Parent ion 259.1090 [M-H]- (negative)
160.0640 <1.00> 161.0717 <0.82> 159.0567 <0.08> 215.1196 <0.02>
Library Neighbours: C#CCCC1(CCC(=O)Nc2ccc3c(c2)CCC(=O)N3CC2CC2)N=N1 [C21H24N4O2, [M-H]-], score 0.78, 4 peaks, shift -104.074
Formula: C14H16N2O3
Fragments: 161.0717 C9H9N2O-, 160.0640 C9H8N2O-, 159.0567 C9H7N2O-
Smiles: Cc1cc(C)c2oc(N3CCC(C(=O)O)C3)nc2c1
Instrument: Bruker timsTOF Pro 2
Collision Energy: 40 eV
Ccs: 185.6
